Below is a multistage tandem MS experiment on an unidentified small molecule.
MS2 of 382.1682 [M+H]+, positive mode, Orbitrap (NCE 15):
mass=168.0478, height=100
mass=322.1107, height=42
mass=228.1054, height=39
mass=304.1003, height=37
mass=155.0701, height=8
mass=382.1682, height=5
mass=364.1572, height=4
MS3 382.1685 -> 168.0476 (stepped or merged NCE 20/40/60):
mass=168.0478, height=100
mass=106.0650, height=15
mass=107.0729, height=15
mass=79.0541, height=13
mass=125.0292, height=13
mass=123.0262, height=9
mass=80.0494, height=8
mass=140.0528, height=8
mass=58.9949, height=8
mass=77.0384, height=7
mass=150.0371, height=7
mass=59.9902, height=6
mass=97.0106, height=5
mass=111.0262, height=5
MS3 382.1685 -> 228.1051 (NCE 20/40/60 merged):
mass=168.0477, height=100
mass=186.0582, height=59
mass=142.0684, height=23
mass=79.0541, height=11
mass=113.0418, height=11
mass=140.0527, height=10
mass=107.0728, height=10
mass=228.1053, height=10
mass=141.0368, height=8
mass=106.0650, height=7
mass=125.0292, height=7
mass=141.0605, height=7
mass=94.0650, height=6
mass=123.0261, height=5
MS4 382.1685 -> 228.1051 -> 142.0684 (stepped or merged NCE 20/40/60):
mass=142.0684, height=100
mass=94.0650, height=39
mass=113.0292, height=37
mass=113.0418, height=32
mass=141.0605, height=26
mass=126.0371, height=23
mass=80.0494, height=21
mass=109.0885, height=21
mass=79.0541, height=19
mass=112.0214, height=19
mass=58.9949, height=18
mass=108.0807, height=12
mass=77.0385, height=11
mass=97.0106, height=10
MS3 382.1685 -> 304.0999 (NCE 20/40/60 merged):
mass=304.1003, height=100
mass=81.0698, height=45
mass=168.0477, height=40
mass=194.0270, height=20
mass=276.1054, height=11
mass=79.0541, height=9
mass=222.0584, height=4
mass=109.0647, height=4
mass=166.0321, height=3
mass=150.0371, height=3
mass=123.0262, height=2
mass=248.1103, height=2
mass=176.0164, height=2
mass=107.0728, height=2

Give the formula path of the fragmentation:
C19H28NO5S+ -(C11H18O4)-> C8H10NOS+
C19H28NO5S+ -(C8H10O3)-> C11H18NO2S+ -(C4H6O2)-> C7H12NS+
C19H28NO5S+ -(C3H10O2)-> C16H18NO3S+
FORMULA: C19H27NO5S
NAME: 2-({[4-ethyl-3-(isopropoxycarbonyl)-5-methyl-2-thienyl]amino}carbonyl)cyclohexanecarboxylic acid
SMILES: CCc1c(C)sc(NC(=O)C2CCCCC2C(=O)O)c1C(=O)OC(C)C
